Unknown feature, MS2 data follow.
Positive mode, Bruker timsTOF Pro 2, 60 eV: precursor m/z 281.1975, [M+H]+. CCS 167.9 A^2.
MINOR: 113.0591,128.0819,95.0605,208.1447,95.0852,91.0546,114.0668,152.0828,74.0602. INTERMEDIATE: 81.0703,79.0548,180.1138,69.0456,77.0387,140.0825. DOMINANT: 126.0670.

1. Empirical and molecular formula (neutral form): C14H24N4O2
2. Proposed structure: CCC(=O)NC1CCCCC1Cc1nn(C)c(=O)n1C
3. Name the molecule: N-[(1R,2R)-2-[(1,4-dimethyl-5-oxo-4,5-dihydro-1H-1,2,4-triazol-3-yl)methyl]cyclohexyl]propanamide
